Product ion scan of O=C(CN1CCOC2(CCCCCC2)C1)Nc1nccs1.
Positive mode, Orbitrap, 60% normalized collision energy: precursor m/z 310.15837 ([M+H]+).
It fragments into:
182.15403 100
67.05388 99
101.01645 59
109.10090 50
74.05969 45
86.05968 44
70.06478 36
58.06486 35
56.04921 26
113.01649 26
81.06953 17
79.05388 11
44.04928 11
55.05396 10
128.02746 10
72.04405 10
105.03322 8
95.08517 8
126.99573 8
72.08039 7
